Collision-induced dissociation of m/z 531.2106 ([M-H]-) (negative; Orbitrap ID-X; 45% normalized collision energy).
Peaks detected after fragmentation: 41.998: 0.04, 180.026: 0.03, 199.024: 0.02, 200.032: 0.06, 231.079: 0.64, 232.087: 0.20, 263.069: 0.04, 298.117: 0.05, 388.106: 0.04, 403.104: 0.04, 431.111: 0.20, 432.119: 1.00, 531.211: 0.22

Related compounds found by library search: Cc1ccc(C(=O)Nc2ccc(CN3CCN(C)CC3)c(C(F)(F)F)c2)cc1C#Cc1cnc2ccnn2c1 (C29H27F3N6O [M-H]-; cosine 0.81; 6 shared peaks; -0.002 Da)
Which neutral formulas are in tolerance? C17H36N6O11S (+3.0 ppm), C29H27F3N6O (-3.7 ppm), C18H34F6N4O5S (+4.6 ppm); 206 CHNOPSFCl formulas within 5 ppm
What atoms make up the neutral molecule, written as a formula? C29H27F3N6O
Main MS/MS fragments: 263.069 C15H10F3O-, 232.087 C15H10N3-, 200.032 C9H5F3NO-, 180.026 C9H4F2NO-, 41.998 CNO-
Please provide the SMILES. Cc1ccc(C(=O)Nc2ccc(CN3CCN(C)CC3)c(C(F)(F)F)c2)cc1C#Cc1cnc2[nH]ncc2c1
